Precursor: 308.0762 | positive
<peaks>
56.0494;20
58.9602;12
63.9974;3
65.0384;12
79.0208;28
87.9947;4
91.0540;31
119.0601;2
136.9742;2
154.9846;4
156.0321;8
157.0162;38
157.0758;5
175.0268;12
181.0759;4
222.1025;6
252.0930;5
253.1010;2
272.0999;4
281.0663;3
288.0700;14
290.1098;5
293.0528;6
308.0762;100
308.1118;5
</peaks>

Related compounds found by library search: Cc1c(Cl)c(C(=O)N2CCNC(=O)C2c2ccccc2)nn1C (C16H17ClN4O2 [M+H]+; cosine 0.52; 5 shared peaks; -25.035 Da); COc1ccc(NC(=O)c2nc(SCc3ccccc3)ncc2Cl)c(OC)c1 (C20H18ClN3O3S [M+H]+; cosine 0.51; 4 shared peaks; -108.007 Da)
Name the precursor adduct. [M+H]+
What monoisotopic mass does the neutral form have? 307.0688
Which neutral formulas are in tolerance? C15H12ClF2N3 (+0.5 ppm), C10H18ClN5S2 (-1.0 ppm), C15H14FNO3S (+3.5 ppm); 28 CHNOPSFCl formulas within 5 ppm
Formula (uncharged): C15H12ClF2N3
What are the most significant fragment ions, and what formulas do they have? 288.0700 C15H12ClFN3+; 222.1025 C14H12N3+; 91.0540 C7H7+
Present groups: benzene ring, pyrazole, pyrimidine
Structural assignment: Cc1ccc(-c2cc3nc(C)cc(C(F)(F)Cl)n3n2)cc1
Instrument: Orbitrap ID-X, MSn scans merged into one pseudo-MS2
CE: NCE 20/40/45/60 merged
